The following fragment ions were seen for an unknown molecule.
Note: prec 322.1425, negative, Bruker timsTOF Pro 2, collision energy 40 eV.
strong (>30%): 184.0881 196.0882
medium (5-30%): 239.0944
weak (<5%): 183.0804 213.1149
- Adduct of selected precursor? [M-H]-
- Which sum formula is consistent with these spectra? C16H17N7O
- Deduced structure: Cn1nncc1C(=O)N1CCCC1c1nc(-c2ccccc2)n[nH]1
